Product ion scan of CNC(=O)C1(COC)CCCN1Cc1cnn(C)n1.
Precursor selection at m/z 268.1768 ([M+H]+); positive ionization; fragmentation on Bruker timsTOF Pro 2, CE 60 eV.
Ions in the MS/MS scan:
69.0452 8.0; 70.0657 2.0 = C4H8N+; 96.0561 100.0 = C4H6N3+; 98.0605 39.3 = C5H8NO+; 113.0845 2.1
Collision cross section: 160.8
